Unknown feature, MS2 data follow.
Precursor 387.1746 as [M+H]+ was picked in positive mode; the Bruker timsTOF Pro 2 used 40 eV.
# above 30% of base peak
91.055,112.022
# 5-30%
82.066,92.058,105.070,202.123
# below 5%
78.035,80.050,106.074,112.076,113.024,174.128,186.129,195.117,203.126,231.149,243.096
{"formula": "C21H26N2O3S", "smiles": "c1(CNC(=O)C2CCN(S(=O)(=O)Cc3ccccc3)CC2)ccc(C)cc1"}
